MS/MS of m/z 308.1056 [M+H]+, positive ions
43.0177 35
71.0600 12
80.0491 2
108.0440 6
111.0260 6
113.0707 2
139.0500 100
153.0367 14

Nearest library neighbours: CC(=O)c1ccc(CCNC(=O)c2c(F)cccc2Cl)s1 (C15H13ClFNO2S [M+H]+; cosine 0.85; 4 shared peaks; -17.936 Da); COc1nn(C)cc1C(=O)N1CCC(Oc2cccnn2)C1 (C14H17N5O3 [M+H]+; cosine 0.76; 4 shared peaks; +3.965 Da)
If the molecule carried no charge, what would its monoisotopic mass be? 307.0991
State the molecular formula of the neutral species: C14H17N3O3S
Main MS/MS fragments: 153.0367 C8H9OS+; 139.0500 C6H7N2O2+; 111.0260 C6H7S+; 71.0600 C3H7N2+; 43.0177 C2H3O+
Substructures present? amide; ketone; methoxy; thiophene; pyrazole
2D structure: COc1nn(C)cc1C(=O)NCCc1ccc(C(C)=O)s1
What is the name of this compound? N-(2-(5-acetylthiophen-2-yl)ethyl)-3-methoxy-1-methyl-1H-pyrazole-4-carboxamide
MS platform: Orbitrap ID-X
Collision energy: NCE 60%
